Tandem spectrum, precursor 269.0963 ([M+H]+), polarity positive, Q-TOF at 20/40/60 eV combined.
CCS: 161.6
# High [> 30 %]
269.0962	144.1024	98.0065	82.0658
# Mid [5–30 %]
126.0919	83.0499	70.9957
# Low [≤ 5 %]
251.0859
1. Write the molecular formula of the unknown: C12H16N2O3S
2. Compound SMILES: O=C(O)CC1CCN(C(=O)Cc2cscn2)CC1
